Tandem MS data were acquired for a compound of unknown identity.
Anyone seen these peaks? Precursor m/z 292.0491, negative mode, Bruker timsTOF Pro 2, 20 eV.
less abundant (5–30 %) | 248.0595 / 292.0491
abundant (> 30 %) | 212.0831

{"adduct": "[M-H]-", "formula": "C13H12ClN3O3", "smiles": "CCc1cc(C(=O)Nc2ccc(C(=O)O)c(Cl)c2)n[nH]1"}
